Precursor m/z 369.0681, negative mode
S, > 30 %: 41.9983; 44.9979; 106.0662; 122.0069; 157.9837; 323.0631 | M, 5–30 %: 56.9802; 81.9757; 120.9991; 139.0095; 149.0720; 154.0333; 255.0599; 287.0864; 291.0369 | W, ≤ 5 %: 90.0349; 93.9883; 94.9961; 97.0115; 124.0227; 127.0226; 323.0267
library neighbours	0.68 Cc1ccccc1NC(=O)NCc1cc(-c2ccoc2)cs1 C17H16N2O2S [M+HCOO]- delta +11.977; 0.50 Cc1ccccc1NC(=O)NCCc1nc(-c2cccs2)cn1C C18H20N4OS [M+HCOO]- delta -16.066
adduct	[M+HCOO]-
formula	C15H17ClN2O2S
neutral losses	CH2O2 (formic acid from the adduct) to 323.0631
diagnostic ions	41.9983 = cyanate
smiles	COC(CNC(=O)Nc1ccccc1C)c1ccc(Cl)s1
instrument	Orbitrap ID-X, MSn scans merged into one pseudo-MS2
collision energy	NCE 15/20/40/60 merged
